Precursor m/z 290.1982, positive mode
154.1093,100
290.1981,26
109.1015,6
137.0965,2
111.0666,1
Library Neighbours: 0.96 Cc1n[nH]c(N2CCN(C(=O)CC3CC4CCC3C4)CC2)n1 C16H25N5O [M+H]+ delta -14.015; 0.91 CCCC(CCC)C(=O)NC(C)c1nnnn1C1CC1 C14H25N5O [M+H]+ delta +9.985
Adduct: [M+H]+
Formula: C15H23N5O
Fragments: 154.1093 C6H12N5+, 109.1015 C8H13+
Smiles: O=C(CC1CC2CCC1C2)N1CCN(c2nc[nH]n2)CC1
Instrument: Bruker timsTOF Pro 2
Collision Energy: 20 eV
Ccs: 173.1
